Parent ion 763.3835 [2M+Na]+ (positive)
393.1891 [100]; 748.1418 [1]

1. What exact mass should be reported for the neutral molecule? 370.1980
2. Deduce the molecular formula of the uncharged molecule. C18H25F3N4O
3. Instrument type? Bruker timsTOF Pro 2
4. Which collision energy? 20 eV
5. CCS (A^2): 269.0
